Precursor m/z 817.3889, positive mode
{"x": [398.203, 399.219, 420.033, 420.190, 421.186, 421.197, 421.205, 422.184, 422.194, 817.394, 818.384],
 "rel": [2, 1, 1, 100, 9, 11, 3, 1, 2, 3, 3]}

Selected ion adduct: [2M+Na]+. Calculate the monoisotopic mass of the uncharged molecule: 397.2002. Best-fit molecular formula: C22H27N3O4. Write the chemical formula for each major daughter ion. 420.190 C22H27N3NaO4+. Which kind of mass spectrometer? Bruker timsTOF Pro 2. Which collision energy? 20 eV. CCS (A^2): 288.3.
